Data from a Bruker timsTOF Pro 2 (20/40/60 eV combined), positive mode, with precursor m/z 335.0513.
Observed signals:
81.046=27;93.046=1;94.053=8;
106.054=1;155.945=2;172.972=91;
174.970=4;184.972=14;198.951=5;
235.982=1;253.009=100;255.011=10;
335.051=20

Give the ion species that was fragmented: [M+H]+. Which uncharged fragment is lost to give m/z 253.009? C5H6O. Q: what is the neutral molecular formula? C14H15BrN4O. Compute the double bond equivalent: 9. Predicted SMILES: C1(CC(=O)N(Cc2ncc[nH]2)c2cncc(Br)c2)CC1.
